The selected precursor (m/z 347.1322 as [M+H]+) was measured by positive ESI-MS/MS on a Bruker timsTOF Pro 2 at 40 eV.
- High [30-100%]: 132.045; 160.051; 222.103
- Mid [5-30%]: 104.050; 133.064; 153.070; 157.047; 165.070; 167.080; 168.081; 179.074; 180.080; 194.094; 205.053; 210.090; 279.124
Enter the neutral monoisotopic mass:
346.1241
State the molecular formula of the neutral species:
C17H16F2N4O2
Can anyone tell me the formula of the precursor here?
C17H17F2N4O2+
Which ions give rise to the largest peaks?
160.051 C8H6N3O+; 157.047 C8H7F2O+; 133.064 C9H9O+; 132.045 C8H6NO+; 104.050 C7H6N+
Identify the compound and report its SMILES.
CN(Cc1cccc(OC(F)F)c1)C(=O)c1ccc2c(c1)nnn2C
